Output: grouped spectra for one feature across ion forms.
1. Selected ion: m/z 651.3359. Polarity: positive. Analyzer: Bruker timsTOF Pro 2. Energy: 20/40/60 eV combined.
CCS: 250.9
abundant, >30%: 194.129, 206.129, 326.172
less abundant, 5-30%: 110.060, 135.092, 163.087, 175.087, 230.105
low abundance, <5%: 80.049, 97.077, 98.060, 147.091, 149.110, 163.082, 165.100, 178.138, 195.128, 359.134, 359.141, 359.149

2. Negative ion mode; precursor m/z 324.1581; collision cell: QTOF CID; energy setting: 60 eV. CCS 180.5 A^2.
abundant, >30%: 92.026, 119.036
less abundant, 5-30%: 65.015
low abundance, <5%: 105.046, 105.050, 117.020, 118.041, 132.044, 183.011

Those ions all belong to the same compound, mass 325.1643 from 651.3359 as [2M+H]+, 325.1654 from 324.1581 as [M-H]-.
Identify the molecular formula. C16H19N7O
Assigned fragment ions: from the [2M+H]+ precursor, 326.172 C16H20N7O+; 230.105 C11H12N5O+; 206.129 C11H16N3O+; 194.129 C10H16N3O+; 110.060 C6H8NO+
Annotation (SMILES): C1(=O)CC(CNc2cnc(C#N)cn2)C(c2cnn(C)c2C)N1C
